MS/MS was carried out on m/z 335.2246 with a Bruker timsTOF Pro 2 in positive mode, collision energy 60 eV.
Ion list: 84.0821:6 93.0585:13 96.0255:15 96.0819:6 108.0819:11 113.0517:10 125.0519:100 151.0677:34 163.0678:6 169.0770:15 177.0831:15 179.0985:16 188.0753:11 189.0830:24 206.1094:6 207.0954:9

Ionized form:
[M+H]+
Formula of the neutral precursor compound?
C18H27FN4O
Propose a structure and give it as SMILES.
O=C(NCCCN1CCCC1)C1CCN(c2ncccc2F)CC1
Annotated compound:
1-(3-fluoropyridin-2-yl)-N-[3-(pyrrolidin-1-yl)propyl]piperidine-4-carboxamide
